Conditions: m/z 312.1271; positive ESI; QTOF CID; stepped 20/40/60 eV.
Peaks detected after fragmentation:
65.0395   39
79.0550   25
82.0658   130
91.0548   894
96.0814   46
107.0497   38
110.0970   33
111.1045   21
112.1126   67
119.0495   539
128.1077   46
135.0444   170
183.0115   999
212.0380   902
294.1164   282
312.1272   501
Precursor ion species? [M+H]+. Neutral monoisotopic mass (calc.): 311.1191. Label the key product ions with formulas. 212.0380 C9H10NO3S+, 183.0115 C8H7O3S+, 91.0548 C7H7+. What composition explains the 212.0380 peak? C9H10NO3S+. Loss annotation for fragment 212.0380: C6H12O. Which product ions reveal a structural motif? 91.0548 = benzyl/tropylium. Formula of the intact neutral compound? C15H21NO4S. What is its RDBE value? 6. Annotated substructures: alcohol, sulfonamide, benzene ring, piperidine. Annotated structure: CCC1(O)CCN(S(=O)(=O)c2cccc3c2OCC3)CC1.
